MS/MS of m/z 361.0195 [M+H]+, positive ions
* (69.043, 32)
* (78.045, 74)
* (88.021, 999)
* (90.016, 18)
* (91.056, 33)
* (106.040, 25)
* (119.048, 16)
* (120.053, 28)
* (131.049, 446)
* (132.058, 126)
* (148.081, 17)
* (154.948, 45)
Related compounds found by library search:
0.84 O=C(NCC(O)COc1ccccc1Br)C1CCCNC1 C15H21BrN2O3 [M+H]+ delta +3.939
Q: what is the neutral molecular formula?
C13H17BrN2O3S
Determine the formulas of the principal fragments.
154.948 C6H4Br+; 132.058 C9H8O+; 131.049 C9H7O+; 91.056 C7H7+; 88.021 C3H6NS+; 78.045 C6H6+; 69.043 C3H5N2+
What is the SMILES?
O=C(NCC(O)COc1ccccc1Br)C1CSCN1
Instrument:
Bruker timsTOF Pro 2
Collision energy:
60 eV
CCS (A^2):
171.5
